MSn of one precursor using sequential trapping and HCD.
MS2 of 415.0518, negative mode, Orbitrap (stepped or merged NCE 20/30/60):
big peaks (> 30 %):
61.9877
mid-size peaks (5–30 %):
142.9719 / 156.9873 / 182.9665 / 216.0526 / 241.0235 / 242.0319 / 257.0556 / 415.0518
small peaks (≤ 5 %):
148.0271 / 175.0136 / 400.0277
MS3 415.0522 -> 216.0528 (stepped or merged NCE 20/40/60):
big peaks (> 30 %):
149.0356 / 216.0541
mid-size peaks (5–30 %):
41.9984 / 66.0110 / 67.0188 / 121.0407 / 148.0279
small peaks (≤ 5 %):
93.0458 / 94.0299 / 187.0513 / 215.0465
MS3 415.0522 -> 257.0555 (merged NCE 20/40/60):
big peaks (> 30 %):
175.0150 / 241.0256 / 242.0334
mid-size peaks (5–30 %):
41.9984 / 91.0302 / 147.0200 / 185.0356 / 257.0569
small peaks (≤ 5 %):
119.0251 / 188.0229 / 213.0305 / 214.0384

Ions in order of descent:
C20H16ClN2O4S- -(C9H8ClOS)-> C11H8N2O3-
C20H16ClN2O4S- -(C7H7ClS)-> C13H9N2O4-
Question: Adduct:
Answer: [M-H]-
Question: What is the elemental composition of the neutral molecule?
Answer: C20H17ClN2O4S
Question: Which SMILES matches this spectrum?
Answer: COc1ccc(NC(=O)c2ccco2)cc1NC(=O)CSc1ccc(Cl)cc1
